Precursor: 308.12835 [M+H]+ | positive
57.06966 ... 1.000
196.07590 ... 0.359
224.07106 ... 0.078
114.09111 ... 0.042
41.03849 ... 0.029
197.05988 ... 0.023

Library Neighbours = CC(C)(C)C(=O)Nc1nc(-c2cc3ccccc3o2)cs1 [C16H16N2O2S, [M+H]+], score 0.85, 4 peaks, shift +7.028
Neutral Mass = 307.1208
Candidate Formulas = C10H19FN5O3P (+0.4 ppm), C19H17NO3 (+0.7 ppm), C11H18F5NO3 (+1.3 ppm), C12H17N7OS (-1.5 ppm), C12H23ClN3O2P (-1.8 ppm); 19 CHNOPSFCl formulas within 5 ppm
Formula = C19H17NO3
Fragments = 224.07106 C14H10NO2+, 196.07590 C13H10NO+, 57.06966 C4H9+
Groups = amide, ketone, benzene ring
Smiles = CC(C)(C)C(=O)Nc1ccc2c(c1)C(=O)C(=O)c1ccccc1-2
Instrument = Orbitrap ID-X
Collision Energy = 45% (normalized)
